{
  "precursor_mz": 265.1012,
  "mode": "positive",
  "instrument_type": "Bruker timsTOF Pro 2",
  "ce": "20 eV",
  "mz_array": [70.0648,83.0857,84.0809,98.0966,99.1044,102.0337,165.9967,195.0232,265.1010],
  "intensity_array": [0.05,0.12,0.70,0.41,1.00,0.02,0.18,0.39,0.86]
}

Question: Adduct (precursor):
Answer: [M+H]+
Question: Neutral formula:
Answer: C13H16N2O2S
Question: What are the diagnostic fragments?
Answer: 84.0809 = tetrahydropyridinium (piperidine type)
Question: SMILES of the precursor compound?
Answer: CC1CCCN(S(=O)(=O)c2cccc(C#N)c2)C1
